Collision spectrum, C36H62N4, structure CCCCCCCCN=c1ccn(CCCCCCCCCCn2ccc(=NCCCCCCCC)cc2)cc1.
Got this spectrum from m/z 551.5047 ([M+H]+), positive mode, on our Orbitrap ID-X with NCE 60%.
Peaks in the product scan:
<peaks>
* 55.054 6
* 95.060 15
* 107.060 30
* 108.068 13
* 121.076 10
* 122.084 10
* 135.092 10
* 207.186 88
* 233.201 36
* 247.217 22
* 261.232 16
* 275.248 13
* 289.264 10
* 303.280 18
* 317.295 7
* 345.326 100
</peaks>
